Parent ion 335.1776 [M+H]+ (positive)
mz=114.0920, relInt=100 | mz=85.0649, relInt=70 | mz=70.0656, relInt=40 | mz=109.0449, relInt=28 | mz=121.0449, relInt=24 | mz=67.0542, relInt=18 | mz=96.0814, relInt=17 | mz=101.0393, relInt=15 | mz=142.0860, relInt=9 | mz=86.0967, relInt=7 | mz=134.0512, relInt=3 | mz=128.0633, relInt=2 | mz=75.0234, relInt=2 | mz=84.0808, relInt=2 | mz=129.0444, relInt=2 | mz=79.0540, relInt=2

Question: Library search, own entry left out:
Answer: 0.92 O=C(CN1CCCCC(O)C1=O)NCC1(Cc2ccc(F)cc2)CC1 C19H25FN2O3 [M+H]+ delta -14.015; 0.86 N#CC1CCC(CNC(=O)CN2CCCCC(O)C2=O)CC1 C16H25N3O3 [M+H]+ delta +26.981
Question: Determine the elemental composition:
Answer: C18H23FN2O3
Question: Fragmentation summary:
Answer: 121.0449 C8H6F+, 114.0920 C6H12NO+, 109.0449 C7H6F+, 85.0649 C5H9O+, 70.0656 C4H8N+
Question: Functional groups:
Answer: amide; lactam; alcohol; benzene ring; aryl fluoride
Question: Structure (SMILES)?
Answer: O=C(CN1CCCCC(O)C1=O)NCC1(c2ccc(F)cc2)CC1
Question: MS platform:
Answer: Bruker timsTOF Pro 2
Question: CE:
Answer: 60 eV
Question: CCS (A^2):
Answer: 177.2
